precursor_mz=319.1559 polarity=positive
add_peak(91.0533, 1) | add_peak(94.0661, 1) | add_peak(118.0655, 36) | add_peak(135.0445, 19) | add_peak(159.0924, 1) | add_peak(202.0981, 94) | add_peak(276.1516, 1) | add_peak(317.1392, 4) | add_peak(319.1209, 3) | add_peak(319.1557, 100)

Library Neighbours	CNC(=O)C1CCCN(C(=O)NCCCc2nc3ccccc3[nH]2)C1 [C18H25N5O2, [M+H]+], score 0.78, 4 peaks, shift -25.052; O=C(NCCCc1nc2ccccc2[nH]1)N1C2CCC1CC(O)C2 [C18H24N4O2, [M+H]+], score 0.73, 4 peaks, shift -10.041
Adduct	[M+H-H2O]+
Formula	C19H20N4O2
Fragments	202.0981 C11H12N3O+, 135.0445 C6H5N3O+, 118.0655 C8H8N+
Smiles	CC1CN(c2ncccc2C(=O)N2CCc3ccccc32)CC(=O)N1
Instrument	Bruker timsTOF Pro 2
Collision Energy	20 eV
Ccs	170.6
